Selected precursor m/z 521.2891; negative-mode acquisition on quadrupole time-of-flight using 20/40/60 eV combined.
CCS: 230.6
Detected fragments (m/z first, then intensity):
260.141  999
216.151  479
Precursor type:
[2M-H]-
Elemental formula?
C14H19N3O2
RDBE:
7
Propose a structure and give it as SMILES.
Cc1cc(N2CCCC(C(=O)O)C2)nc(C2CC2)n1
